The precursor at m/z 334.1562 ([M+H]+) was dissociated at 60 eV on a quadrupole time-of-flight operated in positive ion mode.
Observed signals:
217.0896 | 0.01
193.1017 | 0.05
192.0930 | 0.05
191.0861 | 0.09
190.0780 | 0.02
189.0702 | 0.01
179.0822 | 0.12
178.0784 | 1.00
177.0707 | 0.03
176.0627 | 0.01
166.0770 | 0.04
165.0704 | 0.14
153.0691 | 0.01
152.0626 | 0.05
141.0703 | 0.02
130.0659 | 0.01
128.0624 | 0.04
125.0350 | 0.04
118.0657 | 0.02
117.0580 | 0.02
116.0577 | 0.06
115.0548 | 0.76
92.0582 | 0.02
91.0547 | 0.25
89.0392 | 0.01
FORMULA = C20H19N3O2
SMILES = Cc1cc(NC(=O)N2Cc3ccccc3C(c3ccccc3)C2)no1
NAME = N-(5-methyl-1,2-oxazol-3-yl)-4-phenyl-1,2,3,4-tetrahydroisoquinoline-2-carboxamide
